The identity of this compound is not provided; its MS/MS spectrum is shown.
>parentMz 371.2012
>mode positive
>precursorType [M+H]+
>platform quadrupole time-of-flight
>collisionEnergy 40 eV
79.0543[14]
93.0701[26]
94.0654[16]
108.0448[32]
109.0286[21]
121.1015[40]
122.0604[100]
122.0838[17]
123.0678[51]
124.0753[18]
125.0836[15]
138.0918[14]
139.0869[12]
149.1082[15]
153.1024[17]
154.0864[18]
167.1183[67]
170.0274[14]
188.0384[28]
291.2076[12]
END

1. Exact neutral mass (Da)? 370.1926
2. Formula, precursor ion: C18H31N2O4S+
3. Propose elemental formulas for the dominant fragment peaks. 188.0384 C7H10NO3S+, 167.1183 C9H15N2O+, 124.0753 C7H10NO+, 123.0678 C7H9NO+, 122.0604 C7H8NO+, 121.1015 C9H13+, 108.0448 C6H6NO+, 93.0701 C7H9+
4. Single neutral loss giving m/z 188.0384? C11H21NO
5. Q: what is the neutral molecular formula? C18H30N2O4S
6. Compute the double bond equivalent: 5
7. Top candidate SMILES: C1N(C(=O)CCCC2CCCC2)CC12C(C(=O)N(C)C)CCS2(=O)=O
